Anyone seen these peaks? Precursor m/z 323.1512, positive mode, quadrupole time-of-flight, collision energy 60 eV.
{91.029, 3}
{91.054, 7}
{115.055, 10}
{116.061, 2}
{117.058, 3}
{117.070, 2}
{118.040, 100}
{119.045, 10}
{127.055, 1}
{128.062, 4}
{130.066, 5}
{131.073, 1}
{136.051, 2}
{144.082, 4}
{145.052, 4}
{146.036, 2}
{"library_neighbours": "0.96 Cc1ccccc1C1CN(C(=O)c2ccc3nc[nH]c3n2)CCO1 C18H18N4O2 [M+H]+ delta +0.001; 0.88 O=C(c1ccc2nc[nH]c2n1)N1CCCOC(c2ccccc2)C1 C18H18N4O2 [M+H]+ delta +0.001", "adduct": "[M+H]+", "neutral_mass": "322.1430", "formula": "C18H18N4O2", "precursor_ion": "C18H19N4O2+", "fragments": "118.040 C6H4N3+; 115.055 C9H7+; 91.054 C7H7+", "name": "4-{3H-imidazo[4,5-b]pyridine-5-carbonyl}-2-methyl-2-phenylmorpholine", "smiles": "CC1(c2ccccc2)CN(C(=O)c2ccc3nc[nH]c3n2)CCO1"}
